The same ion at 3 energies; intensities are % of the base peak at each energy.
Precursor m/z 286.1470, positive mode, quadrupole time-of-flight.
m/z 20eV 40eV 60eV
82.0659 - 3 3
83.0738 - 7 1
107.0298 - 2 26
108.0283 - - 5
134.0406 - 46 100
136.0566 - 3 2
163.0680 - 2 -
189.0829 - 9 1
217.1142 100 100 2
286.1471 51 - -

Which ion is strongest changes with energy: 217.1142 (C13H14FN2+) at the low end, 134.0406 (C8H5FN+) at the high end.
{"adduct": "[M+H]+", "formula": "C15H16FN5", "smiles": "N#Cc1ccc(F)cc1CN1CCCCC1c1nc[nH]n1", "name": "4-fluoro-2-{[2-(1H-1,2,4-triazol-3-yl)piperidin-1-yl]methyl}benzonitrile"}
